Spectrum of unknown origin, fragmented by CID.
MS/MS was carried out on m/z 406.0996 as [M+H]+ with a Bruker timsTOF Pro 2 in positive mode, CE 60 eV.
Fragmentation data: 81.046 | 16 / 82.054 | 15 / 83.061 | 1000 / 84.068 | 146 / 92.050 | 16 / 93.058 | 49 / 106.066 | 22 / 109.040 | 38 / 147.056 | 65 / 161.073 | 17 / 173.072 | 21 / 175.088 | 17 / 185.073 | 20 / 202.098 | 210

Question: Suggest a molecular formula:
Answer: C19H20ClN3O3S
Question: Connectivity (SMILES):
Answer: Cc1cc(S(=O)(=O)Nc2c(C)n(C)n(-c3ccccc3)c2=O)c(C)cc1Cl
